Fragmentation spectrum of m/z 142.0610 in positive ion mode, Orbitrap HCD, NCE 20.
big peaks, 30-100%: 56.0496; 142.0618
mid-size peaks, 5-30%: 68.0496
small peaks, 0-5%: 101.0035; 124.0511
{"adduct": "[M+H]+", "formula": "C5H7N3O2", "rdbe": "4", "smiles": "n1(C)nnc(C(=O)O)c1C"}
